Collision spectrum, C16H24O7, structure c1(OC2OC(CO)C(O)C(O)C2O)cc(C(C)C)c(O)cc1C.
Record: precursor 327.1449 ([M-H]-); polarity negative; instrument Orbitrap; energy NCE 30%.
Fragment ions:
{"x": [71.014, 85.029, 101.024, 164.048, 164.084, 165.092, 171.103, 211.134], "i": [4, 3, 2, 5, 100, 15, 2, 3], "label": ["C3H3O2-", "C4H5O2-", "C4H5O3-", "C9H8O3-", "C10H12O2-", "C10H13O2-", "", "C12H19O3-"]}
